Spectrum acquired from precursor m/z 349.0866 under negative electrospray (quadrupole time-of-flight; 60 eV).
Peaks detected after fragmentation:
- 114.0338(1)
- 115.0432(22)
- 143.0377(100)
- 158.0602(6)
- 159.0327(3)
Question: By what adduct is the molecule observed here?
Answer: [M-H]-
Question: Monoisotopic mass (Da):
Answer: 350.0936
Question: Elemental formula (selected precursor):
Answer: C16H17N2O5S-
Question: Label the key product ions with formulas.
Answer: 158.0602 C10H8NO-; 115.0432 C8H5N-
Question: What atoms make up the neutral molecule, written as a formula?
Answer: C16H18N2O5S
Question: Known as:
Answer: 1-[(5-methoxyquinolin-8-yl)sulfonyl]piperidine-2-carboxylic acid
Question: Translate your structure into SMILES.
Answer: COc1ccc(S(=O)(=O)N2CCCCC2C(=O)O)c2ncccc12
